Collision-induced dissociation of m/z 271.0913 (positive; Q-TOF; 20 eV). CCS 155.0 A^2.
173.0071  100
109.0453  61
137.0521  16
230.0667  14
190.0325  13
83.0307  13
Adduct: [M+H]+
Neutral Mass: 270.0838
Formula: C12H15FN2O2S
Fragments: 230.0667 C10H13FNO2S+, 173.0071 C7H6FO2S+, 109.0453 C7H6F+
Diagnostic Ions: 109.0453 = fluorobenzyl
Groups: nitrile; sulfonamide; benzene ring; aryl fluoride
Smiles: C(CC)(CC#N)NS(=O)(=O)c1c(C)cccc1F
Name: N-(1-cyanobutan-2-yl)-2-fluoro-6-methylbenzene-1-sulfonamide
